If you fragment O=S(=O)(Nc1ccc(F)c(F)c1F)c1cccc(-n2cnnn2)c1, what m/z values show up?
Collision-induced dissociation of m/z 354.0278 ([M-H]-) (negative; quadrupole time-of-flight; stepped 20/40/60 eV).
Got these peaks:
strong (>30%): 116.038
medium (5-30%): 105.001 115.030 125.008 146.022 179.999 326.022 354.028
weak (<5%): 242.053 299.011 306.015
CCS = 179.9
